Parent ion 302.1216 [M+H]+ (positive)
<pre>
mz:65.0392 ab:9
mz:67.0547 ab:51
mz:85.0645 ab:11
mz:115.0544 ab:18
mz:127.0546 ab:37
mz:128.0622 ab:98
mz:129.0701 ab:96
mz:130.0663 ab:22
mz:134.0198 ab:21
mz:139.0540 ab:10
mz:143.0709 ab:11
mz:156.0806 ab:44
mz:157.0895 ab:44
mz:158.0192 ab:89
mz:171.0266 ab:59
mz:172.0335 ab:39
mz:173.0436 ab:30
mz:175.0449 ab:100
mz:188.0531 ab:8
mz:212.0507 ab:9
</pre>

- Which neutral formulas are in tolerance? C9H21ClFN5OS (+1.3 ppm), C15H13F2N5 (+1.4 ppm), C17H19NO2S (+2.2 ppm); 36 CHNOPSFCl formulas within 10 ppm
- Which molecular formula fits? C17H19NO2S
- Write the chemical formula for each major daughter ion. 175.0449 C10H9NS+, 171.0266 C11H7S+, 158.0192 C10H6S+
- Annotation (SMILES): Cc1ccsc1-c1cccc(NC(=O)C2CCOCC2)c1
- Identity: N-[3-(3-methylthiophen-2-yl)phenyl]oxane-4-carboxamide
- Instrument: Bruker timsTOF Pro 2
- Energy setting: 60 eV
- Collision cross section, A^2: 177.7
